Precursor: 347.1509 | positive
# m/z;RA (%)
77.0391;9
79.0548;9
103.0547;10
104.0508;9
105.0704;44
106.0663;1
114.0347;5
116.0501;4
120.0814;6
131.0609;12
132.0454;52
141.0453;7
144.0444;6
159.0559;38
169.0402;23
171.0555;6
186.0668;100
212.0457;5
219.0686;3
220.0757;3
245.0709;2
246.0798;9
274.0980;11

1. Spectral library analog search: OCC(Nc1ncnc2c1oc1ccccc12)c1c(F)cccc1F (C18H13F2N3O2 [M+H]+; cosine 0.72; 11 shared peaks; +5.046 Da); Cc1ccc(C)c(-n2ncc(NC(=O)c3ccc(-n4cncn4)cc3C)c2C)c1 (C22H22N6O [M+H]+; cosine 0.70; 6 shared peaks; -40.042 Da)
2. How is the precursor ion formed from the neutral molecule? [M+H]+
3. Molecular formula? C20H18N4O2
4. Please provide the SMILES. CNC(=O)CC(Nc1ncnc2c1oc1ccccc12)c1ccccc1
5. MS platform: Bruker timsTOF Pro 2
6. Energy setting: 60 eV
7. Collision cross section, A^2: 184.0
